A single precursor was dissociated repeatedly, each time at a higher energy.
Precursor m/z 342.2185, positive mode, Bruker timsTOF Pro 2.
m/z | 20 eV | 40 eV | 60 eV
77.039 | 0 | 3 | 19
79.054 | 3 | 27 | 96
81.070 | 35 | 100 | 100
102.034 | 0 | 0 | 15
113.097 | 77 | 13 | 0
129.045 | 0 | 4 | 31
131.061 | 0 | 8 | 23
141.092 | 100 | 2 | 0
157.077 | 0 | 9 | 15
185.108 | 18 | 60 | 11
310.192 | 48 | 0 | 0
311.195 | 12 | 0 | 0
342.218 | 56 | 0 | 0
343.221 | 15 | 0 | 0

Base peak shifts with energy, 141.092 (C8H13O2+) first, then 81.070 (C6H9+) at the top of the ramp.
1. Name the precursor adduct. [M+H]+
2. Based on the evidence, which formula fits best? C20H27N3O2
3. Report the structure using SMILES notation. COCCC1(C(=O)NC2CCN(c3ccc(C#N)cc3)CC2)CCC1
